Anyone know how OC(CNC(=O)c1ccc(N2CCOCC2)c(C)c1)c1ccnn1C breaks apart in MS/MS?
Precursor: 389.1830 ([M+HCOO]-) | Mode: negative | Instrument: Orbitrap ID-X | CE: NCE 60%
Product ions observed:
x=41.998, y=13, ann=CNO-; x=44.998, y=100; x=54.035, y=15, ann=C3H4N-; x=81.046, y=10, ann=C4H5N2-; x=84.009, y=29, ann=C3H2NO2-; x=107.050, y=11; x=135.045, y=2; x=174.056, y=4, ann=C10H8NO2-; x=176.108, y=3, ann=C11H14NO-; x=220.098, y=5, ann=C12H14NO3-
x=231.114, y=4, ann=C13H15N2O2-; x=232.098, y=3, ann=C13H14NO3-; x=233.129, y=7, ann=C13H17N2O2-; x=234.114, y=3, ann=C13H16NO3-; x=261.124, y=26, ann=C14H17N2O3-
